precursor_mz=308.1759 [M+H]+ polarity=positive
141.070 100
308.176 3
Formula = C19H21N3O
Groups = amide; benzene ring; pyrazole
Smiles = CC(C)c1cc(C(=O)N(C)Cc2cccc3ccccc23)n[nH]1
Instrument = Orbitrap ID-X
Collision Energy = NCE 15
